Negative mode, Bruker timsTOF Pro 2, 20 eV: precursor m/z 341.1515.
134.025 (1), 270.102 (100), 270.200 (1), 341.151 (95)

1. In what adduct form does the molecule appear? [M-H]-
2. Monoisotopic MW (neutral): 342.1580
3. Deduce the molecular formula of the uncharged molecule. C19H22N2O4
4. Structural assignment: CCCc1cc(C(=O)Nc2ccc(OC3CCOC3)cc2)cc(=O)[nH]1
